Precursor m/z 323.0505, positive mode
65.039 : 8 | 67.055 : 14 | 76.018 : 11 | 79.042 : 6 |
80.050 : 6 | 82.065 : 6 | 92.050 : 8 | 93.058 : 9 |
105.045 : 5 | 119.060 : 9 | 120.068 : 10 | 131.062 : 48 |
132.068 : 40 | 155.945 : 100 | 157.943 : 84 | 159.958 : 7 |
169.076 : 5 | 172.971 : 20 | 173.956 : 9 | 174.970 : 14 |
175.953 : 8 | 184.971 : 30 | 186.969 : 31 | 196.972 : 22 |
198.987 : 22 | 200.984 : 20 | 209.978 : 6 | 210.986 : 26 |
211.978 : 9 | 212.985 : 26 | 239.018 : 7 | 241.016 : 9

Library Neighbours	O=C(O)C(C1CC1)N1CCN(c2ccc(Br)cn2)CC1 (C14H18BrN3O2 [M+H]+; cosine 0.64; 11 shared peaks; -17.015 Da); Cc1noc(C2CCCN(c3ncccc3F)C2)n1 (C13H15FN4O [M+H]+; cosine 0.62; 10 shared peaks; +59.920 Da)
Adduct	[M+H]+
Formula	C13H15BrN4O
Precursor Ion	C13H16BrN4O+
Fragments	210.986 C8H8BrN2+, 198.987 C7H8BrN2+, 196.972 C7H6BrN2+, 184.971 C6H6BrN2+, 172.971 C5H6BrN2+, 155.945 C5H3BrN+, 132.068 C8H8N2+, 131.062 C8H7N2+
Smiles	Cc1noc(C2CCCN(c3cc(Br)ccn3)C2)n1
Instrument	Bruker timsTOF Pro 2
Collision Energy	60 eV
Ccs	160.9
